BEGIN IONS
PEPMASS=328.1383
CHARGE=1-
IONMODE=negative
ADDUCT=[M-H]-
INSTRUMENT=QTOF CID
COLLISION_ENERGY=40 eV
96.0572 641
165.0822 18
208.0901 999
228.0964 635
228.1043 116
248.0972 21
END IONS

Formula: C14H18F3N5O
Smiles: Cc1nn(CC(F)(F)F)c(C)c1C(C)C(=O)NCc1ncc[nH]1
Name: 2-[3,5-dimethyl-1-(2,2,2-trifluoroethyl)-1H-pyrazol-4-yl]-N-[(1H-imidazol-2-yl)methyl]propanamide
